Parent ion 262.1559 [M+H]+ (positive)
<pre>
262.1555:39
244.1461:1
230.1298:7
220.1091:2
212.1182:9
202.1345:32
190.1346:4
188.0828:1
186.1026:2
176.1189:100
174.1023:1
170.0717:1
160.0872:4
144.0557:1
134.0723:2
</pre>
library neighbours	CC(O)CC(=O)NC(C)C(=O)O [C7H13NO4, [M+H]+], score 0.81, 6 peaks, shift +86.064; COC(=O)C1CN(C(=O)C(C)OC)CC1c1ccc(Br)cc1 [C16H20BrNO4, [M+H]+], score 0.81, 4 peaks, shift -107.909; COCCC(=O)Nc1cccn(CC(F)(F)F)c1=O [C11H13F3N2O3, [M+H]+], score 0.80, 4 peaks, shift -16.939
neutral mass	261.1477
candidate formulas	C11H20FN3O3 (-0.9 ppm), C14H19N3O2 (+3.4 ppm), C13H24ClNO2 (-3.6 ppm); 9 CHNOPSFCl formulas within 10 ppm
formula	C14H19N3O2
precursor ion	C14H20N3O2+
smiles	CCCNc1ccc(C#N)cc1NC(=O)C(C)OC
instrument	Bruker timsTOF Pro 2
collision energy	20 eV
ccs	164.8
